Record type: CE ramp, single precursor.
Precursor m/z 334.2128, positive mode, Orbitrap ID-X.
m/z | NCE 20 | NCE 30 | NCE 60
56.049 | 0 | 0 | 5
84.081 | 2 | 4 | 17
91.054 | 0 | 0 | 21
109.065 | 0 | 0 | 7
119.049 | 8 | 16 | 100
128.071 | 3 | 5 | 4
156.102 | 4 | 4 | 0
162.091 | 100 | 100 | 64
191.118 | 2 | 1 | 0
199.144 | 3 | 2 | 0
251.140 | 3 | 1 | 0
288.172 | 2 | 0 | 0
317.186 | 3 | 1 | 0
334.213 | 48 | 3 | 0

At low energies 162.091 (C10H12NO+) dominates the spectrum; 119.049 (C8H7O+) does so at high energies.
Adduct: [M+H]+
Fragments: 162.091 C10H12NO+, 119.049 C8H7O+, 91.054 C7H7+, 84.081 C5H10N+
Formula: C18H27N3O3
Smiles: CCOC(=O)N1CCC(NCCNC(=O)c2ccccc2C)CC1
